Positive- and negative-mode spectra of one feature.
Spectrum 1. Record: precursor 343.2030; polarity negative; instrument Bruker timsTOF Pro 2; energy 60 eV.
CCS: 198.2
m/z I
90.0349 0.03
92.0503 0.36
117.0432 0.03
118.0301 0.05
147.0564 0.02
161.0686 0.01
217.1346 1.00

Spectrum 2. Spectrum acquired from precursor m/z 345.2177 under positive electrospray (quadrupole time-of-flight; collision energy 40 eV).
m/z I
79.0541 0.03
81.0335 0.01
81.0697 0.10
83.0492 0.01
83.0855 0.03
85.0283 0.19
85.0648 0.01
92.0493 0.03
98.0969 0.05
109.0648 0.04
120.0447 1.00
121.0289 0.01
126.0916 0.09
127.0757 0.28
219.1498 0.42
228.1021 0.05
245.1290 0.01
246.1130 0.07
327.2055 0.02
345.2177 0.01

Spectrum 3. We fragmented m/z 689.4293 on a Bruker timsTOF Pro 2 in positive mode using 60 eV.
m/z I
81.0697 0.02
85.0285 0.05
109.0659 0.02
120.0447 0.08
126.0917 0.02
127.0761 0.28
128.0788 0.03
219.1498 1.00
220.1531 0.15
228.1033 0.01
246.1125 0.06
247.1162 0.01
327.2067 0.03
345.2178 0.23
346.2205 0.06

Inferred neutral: 344.2103 from 343.2030 as [M-H]-; 344.2104 from 345.2177 as [M+H]+; 344.2110 from 689.4293 as [2M+H]+
FORMULA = C20H28N2O3
FRAGMENTS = from the [M-H]- precursor, 217.1346 C13H17N2O-, 118.0301 C7H4NO-, 92.0503 C6H6N-
SMILES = O=C(CCC1CCCO1)Nc1ccc(C(=O)N2CCCCCC2)cc1
